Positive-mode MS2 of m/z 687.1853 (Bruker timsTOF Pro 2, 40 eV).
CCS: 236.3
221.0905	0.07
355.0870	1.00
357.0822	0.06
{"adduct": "[2M+Na]+", "formula": "C12H20N4O3S2", "fragments": "355.0870 C12H20N4NaO3S2+"}
